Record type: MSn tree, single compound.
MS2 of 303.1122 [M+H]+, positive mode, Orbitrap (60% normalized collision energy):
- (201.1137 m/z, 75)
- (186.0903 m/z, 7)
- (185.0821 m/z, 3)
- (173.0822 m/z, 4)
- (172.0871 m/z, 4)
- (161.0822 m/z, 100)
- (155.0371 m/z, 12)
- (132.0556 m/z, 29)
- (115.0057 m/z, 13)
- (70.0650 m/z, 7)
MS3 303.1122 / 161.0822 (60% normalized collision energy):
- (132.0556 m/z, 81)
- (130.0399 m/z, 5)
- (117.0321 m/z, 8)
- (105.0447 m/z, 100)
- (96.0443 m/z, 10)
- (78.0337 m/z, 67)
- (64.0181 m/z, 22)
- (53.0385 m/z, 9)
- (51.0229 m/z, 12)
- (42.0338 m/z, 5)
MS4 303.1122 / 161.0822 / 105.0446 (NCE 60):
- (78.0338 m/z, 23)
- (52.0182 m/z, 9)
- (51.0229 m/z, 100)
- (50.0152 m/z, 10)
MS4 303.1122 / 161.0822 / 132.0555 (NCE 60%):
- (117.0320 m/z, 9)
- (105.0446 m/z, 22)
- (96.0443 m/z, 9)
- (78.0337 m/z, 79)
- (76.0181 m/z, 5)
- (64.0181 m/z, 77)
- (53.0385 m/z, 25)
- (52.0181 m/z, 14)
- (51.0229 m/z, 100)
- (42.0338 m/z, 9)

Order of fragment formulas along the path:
C14H16ClN6+, minus C6H7ClN2 gives C8H9N4+, minus C2H4N2 gives C6H5N2+
C14H16ClN6+, minus C6H7ClN2 gives C8H9N4+, minus CH3N gives C7H6N3+
formula: C14H15ClN6
smiles: Cn1ccc2c(N3CC(Cn4cc(Cl)cn4)C3)ncnc21
name: 4-chloro-1-[(1-{7-methyl-7H-pyrrolo[2,3-d]pyrimidin-4-yl}azetidin-3-yl)methyl]-1H-pyrazole
